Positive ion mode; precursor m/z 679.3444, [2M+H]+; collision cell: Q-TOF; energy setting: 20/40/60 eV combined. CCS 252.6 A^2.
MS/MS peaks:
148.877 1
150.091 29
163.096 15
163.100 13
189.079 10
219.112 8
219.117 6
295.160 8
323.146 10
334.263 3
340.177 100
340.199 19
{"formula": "C18H21N5O2", "fragments": "340.177 C18H22N5O2+, 150.091 C9H12NO+", "smiles": "COc1cccc(CC(N)C(=O)Nc2cnc3c(c2)c(C)nn3C)c1"}
